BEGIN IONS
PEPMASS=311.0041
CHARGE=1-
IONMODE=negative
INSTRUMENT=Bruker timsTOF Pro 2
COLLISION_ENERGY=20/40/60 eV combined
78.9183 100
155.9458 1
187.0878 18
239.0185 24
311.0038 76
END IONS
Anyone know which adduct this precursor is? [M-H]-
Anyone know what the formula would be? C12H13BrN2O3
How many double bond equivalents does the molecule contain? 7
Connectivity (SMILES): O=C(O)C1CCCCN1C(=O)c1ccc(Br)cn1
Structure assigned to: 1-(5-bromopyridine-2-carbonyl)piperidine-2-carboxylic acid
